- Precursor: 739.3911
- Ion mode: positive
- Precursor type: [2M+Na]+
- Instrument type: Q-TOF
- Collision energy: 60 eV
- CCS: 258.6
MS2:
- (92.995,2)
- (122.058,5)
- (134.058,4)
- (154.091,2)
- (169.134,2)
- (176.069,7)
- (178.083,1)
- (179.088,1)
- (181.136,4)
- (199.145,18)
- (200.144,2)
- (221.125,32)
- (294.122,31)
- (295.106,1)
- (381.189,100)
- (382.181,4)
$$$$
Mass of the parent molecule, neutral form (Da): 358.2005. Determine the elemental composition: C19H26N4O3. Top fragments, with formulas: 381.189 C19H26N4NaO3+, 294.122 C15H17N3NaO2+, 176.069 C8H11NNaO2+. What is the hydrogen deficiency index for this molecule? 9. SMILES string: CN(C)C(=O)CC1(O)CCCN(Cc2nc(Cc3ccccc3)no2)C1.
